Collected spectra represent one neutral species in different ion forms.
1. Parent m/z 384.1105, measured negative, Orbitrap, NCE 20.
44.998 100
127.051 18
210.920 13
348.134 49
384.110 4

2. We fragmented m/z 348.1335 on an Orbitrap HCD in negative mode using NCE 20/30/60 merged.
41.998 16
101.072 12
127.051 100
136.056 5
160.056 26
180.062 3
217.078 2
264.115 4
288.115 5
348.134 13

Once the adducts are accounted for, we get 349.1411 from 384.1105 as [M+Cl]-, 349.1408 from 348.1335 as [M-H]-.
formula: C15H19F4N3O2
fragments: from the [M+Cl]- precursor, 348.134 C15H18F4N3O2-; 127.051 C5H7N2O2-
smiles: CCNC(=O)CNC(=O)C(NCC(F)(F)F)c1ccc(F)cc1C
